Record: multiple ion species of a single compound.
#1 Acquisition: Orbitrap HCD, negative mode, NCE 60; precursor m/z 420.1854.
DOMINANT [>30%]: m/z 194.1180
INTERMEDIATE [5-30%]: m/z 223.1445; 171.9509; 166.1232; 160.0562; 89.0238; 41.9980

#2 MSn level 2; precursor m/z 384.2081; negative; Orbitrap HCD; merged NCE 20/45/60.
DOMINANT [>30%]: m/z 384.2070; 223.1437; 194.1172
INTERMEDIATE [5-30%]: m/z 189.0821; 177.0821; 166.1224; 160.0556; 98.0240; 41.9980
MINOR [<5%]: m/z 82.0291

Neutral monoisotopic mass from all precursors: 385.2160 from 420.1854 as [M+Cl]-; 385.2154 from 384.2081 as [M-H]-.
Q: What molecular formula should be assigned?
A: C22H28FN3O2
Q: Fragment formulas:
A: from the [M-H]- precursor, 223.1437 C12H19N2O2-; 194.1172 C11H16NO2-; 166.1224 C10H16NO-; 160.0556 C10H7FN-; 41.9980 CNO-
Q: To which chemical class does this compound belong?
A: Organoheterocyclic compounds > Indoles and derivatives > Indoles
Q: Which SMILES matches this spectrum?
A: O=C(NC1CCCCCC1)C1CC(=O)N(CCc2c[nH]c3ccc(F)cc23)C1
